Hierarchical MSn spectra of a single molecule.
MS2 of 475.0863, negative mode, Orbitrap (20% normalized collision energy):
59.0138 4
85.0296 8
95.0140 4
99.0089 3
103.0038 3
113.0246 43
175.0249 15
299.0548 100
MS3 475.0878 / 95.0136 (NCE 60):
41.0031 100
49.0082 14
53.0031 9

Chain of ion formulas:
C22H19O12-, minus C17H16O10 gives C5H3O2-
ADDUCT	[M-H]-
FORMULA	C22H20O12
SMILES	COc1c(OC2OC(C(=O)O)C(O)C(O)C2O)cc2oc(-c3ccccc3O)cc(=O)c2c1O
